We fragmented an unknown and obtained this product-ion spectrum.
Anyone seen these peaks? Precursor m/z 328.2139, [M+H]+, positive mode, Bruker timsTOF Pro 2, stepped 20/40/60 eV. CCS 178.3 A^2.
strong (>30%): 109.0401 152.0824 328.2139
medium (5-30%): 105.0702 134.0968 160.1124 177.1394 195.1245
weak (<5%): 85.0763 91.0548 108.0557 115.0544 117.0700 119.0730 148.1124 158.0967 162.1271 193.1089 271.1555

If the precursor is [M+H]+, then M = 328.2139 - 1.0073 = 327.2066 Da.
Of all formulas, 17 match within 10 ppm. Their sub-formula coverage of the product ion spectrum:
C15H26FN5O2 -1.3 ppm, 97%
C18H25N5O +2.2 ppm, 100%
C15H29N5OS -8.1 ppm, 97%
Fragment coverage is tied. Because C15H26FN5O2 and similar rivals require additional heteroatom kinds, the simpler C18H25N5O is chosen (+2.2 ppm; RDBE 9).
Fragment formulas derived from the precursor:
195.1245 C9H15N4O+, loss of C9H11N
177.1394 C11H17N2+, loss of C7H9N3O
160.1124 C11H14N+, loss of C7H12N4O
152.0824 C7H10N3O+, loss of C11H16N2
134.0968 C9H12N+, loss of C9H14N4O
119.0730 C8H9N+, loss of C10H17N4O
109.0401 C5H5N2O+, loss of C13H21N3
105.0702 C8H9+, loss of C10H17N5O
The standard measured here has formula C18H25N5O and structure CN1CCN(CCNC(=O)c2ccnn2C)C(c2ccccc2)C1.
